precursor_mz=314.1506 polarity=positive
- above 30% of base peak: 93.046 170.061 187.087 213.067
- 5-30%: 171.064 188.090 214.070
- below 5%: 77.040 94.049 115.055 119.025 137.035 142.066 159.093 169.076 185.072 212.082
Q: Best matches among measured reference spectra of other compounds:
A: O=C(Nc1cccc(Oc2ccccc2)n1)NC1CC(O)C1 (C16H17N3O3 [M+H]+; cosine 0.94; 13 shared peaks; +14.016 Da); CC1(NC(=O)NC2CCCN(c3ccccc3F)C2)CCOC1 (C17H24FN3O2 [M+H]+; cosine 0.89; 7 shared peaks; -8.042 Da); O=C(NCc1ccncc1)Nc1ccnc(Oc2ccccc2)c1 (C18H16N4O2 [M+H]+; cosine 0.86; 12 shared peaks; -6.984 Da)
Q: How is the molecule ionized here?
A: [M+H]+
Q: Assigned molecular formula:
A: C17H19N3O3
Q: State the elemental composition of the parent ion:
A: C17H20N3O3+
Q: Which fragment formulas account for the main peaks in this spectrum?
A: 213.067 C12H9N2O2+, 187.087 C11H11N2O+, 170.061 C11H8NO+, 119.025 C6H3N2O+, 93.046 C5H5N2+
Q: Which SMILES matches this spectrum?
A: O=C(NCC1CC(O)C1)Nc1cccc(Oc2ccccc2)n1
Q: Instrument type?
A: Bruker timsTOF Pro 2
Q: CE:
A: 40 eV
Q: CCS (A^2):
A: 181.8
